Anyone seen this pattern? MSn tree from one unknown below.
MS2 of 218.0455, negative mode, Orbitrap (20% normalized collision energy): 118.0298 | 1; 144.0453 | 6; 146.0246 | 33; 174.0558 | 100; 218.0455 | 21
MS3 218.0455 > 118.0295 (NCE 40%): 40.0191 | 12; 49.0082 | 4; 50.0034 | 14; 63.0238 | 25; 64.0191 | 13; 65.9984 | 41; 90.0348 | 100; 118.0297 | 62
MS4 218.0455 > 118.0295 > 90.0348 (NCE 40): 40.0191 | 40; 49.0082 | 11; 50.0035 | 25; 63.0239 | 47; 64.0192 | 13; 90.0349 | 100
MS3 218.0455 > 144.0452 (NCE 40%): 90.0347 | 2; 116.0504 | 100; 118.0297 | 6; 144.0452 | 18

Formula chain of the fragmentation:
C11H8NO4- -(C4H4O3)-> C7H4NO- -(CO)-> C6H4N-
C11H8NO4- -(C2H2O3)-> C9H6NO-
1. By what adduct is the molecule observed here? [M-H]-
2. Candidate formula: C11H9NO4
3. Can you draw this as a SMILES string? O=C(O)c1cc2cc3c(cc2[nH]1)OCCO3
